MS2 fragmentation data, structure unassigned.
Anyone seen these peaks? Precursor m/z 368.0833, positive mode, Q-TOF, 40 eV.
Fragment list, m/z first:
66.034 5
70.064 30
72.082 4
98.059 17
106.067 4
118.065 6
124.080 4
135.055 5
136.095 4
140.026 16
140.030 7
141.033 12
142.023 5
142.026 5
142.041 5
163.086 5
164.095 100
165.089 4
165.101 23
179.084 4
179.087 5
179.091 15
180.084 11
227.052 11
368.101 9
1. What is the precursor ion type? [M+H]+
2. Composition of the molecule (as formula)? C16H18ClN3O3S
3. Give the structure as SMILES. Cc1ccc(NS(=O)(=O)c2c[nH]c(C(=O)N3CCCC3)c2)cc1Cl
